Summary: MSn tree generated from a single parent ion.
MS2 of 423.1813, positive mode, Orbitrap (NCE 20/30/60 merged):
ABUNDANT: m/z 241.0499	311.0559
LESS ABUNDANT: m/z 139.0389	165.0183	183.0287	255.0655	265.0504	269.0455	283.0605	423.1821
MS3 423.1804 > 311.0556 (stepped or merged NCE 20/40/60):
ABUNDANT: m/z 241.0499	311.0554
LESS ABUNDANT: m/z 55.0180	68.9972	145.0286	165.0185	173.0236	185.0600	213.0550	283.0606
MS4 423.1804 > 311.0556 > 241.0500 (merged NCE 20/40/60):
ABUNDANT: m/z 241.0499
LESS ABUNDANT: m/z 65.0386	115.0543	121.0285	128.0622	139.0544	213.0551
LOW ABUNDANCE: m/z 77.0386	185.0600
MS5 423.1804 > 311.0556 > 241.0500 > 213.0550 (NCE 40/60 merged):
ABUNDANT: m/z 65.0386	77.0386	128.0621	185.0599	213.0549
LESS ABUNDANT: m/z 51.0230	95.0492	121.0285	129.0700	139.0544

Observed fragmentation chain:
C25H27O6+ -(C8H16)-> C17H11O6+ -(C3H2O2)-> C14H9O4+ -(CO)-> C13H9O3+
1. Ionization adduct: [M+H]+
2. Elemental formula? C25H26O6
3. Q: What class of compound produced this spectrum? Flavonoids / Flavones
4. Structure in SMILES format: CC(C)=CCc1c(-c2ccc(O)cc2O)oc2c(CC=C(C)C)c(O)cc(O)c2c1=O
5. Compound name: Mulberrin
6. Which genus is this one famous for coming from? Morus
